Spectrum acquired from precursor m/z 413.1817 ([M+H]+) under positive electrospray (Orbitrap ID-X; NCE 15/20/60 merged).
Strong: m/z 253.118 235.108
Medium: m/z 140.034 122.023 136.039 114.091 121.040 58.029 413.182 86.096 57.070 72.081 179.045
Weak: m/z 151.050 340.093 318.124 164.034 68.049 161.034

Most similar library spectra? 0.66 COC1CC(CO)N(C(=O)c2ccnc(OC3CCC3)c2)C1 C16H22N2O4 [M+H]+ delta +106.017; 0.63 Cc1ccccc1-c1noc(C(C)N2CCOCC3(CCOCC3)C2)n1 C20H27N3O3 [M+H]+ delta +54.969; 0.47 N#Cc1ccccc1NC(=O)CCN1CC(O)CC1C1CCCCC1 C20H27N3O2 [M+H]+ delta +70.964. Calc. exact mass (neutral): 412.1747. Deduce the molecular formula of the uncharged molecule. C21H24N4O5. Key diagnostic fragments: 57.070 = butyl cation. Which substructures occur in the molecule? amide, methoxy, benzene ring, pyridine. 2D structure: O=c1c(-c2nc(-c3ccc(OC)c(OC)c3)no2)cccn1CC(=O)NC(C)CC. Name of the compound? N-(BUTAN-2-YL)-2-{3-[3-(3,4-DIMETHOXYPHENYL)-1,2,4-OXADIAZOL-5-YL]-2-OXO-1,2-DIHYDROPYRIDIN-1-YL}ACETAMIDE.
